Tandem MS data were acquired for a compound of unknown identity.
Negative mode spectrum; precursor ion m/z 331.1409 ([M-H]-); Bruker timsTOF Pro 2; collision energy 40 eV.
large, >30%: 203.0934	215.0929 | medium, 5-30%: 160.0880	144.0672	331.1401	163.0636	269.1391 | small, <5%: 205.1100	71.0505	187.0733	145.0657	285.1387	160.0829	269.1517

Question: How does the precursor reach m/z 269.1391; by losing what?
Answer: CH2O3
Question: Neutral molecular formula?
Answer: C16H20N4O4
Question: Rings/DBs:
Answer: 9
Question: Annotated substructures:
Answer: carboxylic acid, amide, alcohol, piperidine, pyrazole, pyrimidine
Question: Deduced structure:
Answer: Cc1cc(C)n2nc(C)c(C(=O)N3CCC(O)(C(=O)O)CC3)c2n1
